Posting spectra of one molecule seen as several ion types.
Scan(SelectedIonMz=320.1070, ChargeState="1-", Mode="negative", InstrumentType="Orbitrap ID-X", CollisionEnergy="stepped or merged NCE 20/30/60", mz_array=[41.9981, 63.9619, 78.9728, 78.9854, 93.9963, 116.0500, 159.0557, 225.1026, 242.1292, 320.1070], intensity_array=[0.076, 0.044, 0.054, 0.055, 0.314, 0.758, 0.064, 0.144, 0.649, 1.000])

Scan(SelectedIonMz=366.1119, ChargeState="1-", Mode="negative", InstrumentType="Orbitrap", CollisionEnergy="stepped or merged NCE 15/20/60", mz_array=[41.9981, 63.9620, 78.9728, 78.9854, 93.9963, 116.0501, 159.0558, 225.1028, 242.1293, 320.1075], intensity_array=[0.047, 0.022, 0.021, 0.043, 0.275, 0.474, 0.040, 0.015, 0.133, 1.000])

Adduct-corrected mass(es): 321.1143 from 320.1070 as [M-H]-, 321.1137 from 366.1119 as [M+HCOO]-.
Q: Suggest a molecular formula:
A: C15H19N3O3S
Q: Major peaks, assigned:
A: from the [M-H]- precursor, 242.1292 C14H16N3O-; 225.1026 C14H13N2O-; 116.0500 C8H6N-; 93.9963 CH4NO2S-; 41.9981 CNO-
Q: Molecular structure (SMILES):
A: N(C(=O)c1cc2ccccc2[nH]1)C1CCCN(S(C)(=O)=O)C1
